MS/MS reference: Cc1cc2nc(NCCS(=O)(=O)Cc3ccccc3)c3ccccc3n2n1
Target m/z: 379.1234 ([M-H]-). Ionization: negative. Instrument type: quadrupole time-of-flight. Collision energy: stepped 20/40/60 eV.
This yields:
#m/z (Th),intensity
63.963,0.49
77.979,0.06
105.072,0.05
154.009,0.02
155.017,1.00
169.034,0.20
197.084,0.29
379.124,0.54
CCS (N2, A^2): 189.2
